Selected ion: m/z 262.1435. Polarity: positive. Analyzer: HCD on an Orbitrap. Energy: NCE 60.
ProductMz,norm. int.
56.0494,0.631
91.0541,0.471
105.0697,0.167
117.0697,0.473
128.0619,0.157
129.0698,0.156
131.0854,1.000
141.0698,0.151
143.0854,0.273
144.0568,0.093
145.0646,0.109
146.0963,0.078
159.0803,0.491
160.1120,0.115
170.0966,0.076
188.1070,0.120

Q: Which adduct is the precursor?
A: [M+H]+
Q: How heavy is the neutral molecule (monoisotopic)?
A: 261.1365
Q: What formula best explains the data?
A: C15H19NO3
Q: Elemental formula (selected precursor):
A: C15H20NO3+
Q: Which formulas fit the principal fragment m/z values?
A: 159.0803 C11H11O+, 143.0854 C11H11+, 131.0854 C10H11+, 128.0619 C10H8+, 117.0697 C9H9+, 105.0697 C8H9+, 91.0541 C7H7+, 56.0494 C3H6N+
Q: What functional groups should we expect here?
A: ester, lactam, benzene ring
Q: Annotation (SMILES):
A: c1ccccc1C1CC(=O)N(CC(=O)OCC)C1C
Q: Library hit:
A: Ethyl 2-(2-methyl-5-oxo-3-phenylpyrrolidin-1-yl)acetate
